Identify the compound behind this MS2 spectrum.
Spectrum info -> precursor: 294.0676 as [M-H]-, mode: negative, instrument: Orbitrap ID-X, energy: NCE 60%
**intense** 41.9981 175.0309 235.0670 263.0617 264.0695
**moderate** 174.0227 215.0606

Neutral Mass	295.0757
Precursor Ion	C16H9FN3O2-
Formula	C16H10FN3O2
Groups	benzene ring; indole; aryl fluoride
Smiles	O=Nc1c(-c2c(O)[nH]c3ccc(F)cc23)[nH]c2ccccc12
Name	5'-fluoroindirubinoxime
